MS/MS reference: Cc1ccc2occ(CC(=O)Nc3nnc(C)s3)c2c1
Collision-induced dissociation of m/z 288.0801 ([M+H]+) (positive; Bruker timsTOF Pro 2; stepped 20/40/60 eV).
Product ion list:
dominant [above 30% of base peak]: m/z 116.0287, 142.0078, 145.0657
intermediate [5-30%]: m/z 91.0553, 115.0551, 173.0607, 202.0871, 288.0813
